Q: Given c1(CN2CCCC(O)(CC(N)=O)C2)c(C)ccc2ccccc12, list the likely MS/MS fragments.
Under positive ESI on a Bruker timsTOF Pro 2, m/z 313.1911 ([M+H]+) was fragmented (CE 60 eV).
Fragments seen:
77.0392 6 C6H5+
115.0549 29
127.0546 33 C10H7+
128.0624 29 C10H8+
129.0702 28 C10H9+
152.0622 10 C12H8+
153.0703 50 C12H9+
154.0778 32 C12H10+
155.0858 100 C12H11+
